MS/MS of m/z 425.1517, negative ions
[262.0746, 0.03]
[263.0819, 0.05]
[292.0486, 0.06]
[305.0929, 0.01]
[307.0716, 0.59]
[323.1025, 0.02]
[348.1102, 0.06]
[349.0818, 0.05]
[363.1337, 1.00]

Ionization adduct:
[M-H]-
Q: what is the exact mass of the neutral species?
426.1591
Possible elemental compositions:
C23H23FN2O5 (-0.3 ppm), C22H29F2O2PS (-1.0 ppm), C17H28ClF5O4 (-1.5 ppm), C19H36ClO2PS2 (+1.6 ppm), C13H29F3N4O4S2 (+1.7 ppm); 93 CHNOPSFCl formulas within 5 ppm
Molecular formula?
C23H23FN2O5
Name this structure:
CBP/p300-IN-1
Q: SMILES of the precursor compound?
c1cc(F)c(NC(=O)c2cn(C(C)=O)c3ccc(OC)cc23)cc1C(=O)OC(C)(C)C
MS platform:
Orbitrap ID-X
Collision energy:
30% (normalized)
